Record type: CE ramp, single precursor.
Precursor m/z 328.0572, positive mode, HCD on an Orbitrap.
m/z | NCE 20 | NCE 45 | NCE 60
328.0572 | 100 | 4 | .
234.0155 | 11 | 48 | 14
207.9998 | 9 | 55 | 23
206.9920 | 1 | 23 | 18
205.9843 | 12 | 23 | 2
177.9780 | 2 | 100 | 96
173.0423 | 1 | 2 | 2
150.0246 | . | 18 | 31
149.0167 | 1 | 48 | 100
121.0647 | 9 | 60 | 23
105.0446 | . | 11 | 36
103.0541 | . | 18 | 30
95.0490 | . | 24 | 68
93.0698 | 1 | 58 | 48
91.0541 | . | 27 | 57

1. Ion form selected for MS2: [M+H]+
2. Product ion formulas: 234.0155 C10H8N3S2+, 207.9998 C8H6N3S2+, 206.9920 C8H5N3S2+, 205.9843 C8H4N3S2+, 121.0647 C8H9O+, 103.0541 C8H7+, 95.0490 C6H7O+, 93.0698 C7H9+
3. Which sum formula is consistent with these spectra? C16H13N3OS2
4. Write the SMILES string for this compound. c1ccc(OCCSc2nnc3sc4ccccc4n23)cc1
